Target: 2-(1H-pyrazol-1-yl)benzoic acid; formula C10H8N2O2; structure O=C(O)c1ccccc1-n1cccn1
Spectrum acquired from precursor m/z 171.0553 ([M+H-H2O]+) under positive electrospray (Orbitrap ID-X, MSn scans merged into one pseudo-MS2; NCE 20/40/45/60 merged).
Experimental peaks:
**+++ (above 30% of base peak)** 171.0553 [C10H7N2O+]
**++ (5-30%)** 63.0229, 89.0386 [C7H5+], 90.0338, 116.0495
**+ (below 5%)** 51.0230, 65.0386, 75.0229 [C6H3+], 77.0386 [C6H5+], 95.0492 [C6H7O+], 104.0257 [C7H4O+], 120.0444, 128.0495 [C9H6N+], 130.0288, 130.0401, 142.0528 [C9H6N2+], 144.0445, 153.0449 [C10H5N2+]
